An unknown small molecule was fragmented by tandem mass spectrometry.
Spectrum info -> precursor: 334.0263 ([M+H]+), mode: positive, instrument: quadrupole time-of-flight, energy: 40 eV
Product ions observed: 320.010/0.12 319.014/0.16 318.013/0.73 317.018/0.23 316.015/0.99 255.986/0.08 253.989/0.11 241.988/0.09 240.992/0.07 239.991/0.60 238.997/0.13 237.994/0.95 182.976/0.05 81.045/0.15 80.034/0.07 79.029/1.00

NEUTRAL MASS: 333.0184
PRECURSOR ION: C14H10Cl2N5O+
FRAGMENTS: 316.015 C14H8Cl2N5+; 253.989 C10H6Cl2N3O+; 237.994 C10H6Cl2N3+; 81.045 C4H5N2+; 79.029 C4H3N2+
NEUTRAL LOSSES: H2O (water) to 316.015
FORMULA: C14H9Cl2N5O
RDBE: 12
GROUPS: amide, benzene ring, pyrazole, pyrimidine, aryl chloride
SMILES: O=C(Nc1cc(-c2cc(Cl)cc(Cl)c2)[nH]n1)c1ccncn1
NAME: N-[5-(3,5-dichlorophenyl)-1H-pyrazol-3-yl]pyrimidine-4-carboxamide
